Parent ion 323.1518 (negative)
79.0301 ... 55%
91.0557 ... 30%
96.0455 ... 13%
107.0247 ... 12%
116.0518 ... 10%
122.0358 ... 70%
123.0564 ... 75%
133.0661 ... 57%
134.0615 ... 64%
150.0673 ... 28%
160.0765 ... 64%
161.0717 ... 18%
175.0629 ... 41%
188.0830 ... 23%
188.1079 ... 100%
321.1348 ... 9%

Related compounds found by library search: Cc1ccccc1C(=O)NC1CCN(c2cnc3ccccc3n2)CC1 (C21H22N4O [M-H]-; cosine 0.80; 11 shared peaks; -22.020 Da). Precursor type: [M-H]-. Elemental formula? C18H20N4O2. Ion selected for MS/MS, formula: C18H19N4O2-. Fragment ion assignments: 188.1079 C12H14NO-, 175.0629 C8H7N4O-, 160.0765 C10H10NO-, 134.0615 C8H8NO-, 133.0661 C9H9O-, 123.0564 C6H7N2O-, 122.0358 C5H4N3O-, 79.0301 C4H3N2-. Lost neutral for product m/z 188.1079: C6H5N3O. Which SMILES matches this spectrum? Cc1ccccc1C(=O)NC1CCN(C(=O)c2cncnc2)CC1. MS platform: Bruker timsTOF Pro 2. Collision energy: 40 eV. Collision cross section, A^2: 183.1.
